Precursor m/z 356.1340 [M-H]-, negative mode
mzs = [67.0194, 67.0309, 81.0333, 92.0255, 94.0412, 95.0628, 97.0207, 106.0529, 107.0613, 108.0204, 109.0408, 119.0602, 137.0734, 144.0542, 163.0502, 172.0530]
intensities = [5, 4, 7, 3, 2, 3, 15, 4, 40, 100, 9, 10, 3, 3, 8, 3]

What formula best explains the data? C15H18F3N5O2. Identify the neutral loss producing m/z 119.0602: C8H10F3N3O2. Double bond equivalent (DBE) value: 8. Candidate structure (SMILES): CCn1ccnc1C1OCCC1C(=O)Nc1cnn(CC(F)(F)F)c1. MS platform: Bruker timsTOF Pro 2. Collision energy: 60 eV. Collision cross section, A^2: 192.3.
